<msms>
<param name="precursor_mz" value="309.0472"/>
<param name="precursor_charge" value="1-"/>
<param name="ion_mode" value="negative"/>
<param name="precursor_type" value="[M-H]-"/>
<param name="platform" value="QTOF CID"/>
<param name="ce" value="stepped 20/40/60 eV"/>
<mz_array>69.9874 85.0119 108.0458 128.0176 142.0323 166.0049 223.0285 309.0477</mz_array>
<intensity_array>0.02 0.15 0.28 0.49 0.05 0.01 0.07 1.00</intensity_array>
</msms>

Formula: C14H15ClN2O2S
Smiles: Cc1sc(=O)n(CC(=O)NCc2cccc(Cl)c2)c1C
